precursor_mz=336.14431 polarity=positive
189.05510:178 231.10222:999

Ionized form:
[M+NH4]+
Q: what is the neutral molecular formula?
C17H18O6
The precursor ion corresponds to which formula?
C17H22NO6+
What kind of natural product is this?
Shikimates and Phenylpropanoids / Coumarins / Simple coumarins
Propose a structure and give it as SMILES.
COc1ccc2ccc(=O)oc2c1C(OC(C)=O)C(=O)C(C)C
Common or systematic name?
Hainanmurpanin
Which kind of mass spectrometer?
Orbitrap ID-X
Which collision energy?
NCE 20
